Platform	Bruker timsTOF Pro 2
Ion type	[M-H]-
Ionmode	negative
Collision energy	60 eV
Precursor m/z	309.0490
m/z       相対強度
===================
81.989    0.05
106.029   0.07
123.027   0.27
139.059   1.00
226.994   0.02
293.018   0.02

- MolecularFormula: C12H14N4O2S2
- Inferred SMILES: CC(C)(C)c1ccc(S(=O)(=O)Nc2[nH]ncc2C#N)s1
- Title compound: 5-tert-butyl-N-(4-cyano-1H-pyrazol-5-yl)thiophene-2-sulfonamide
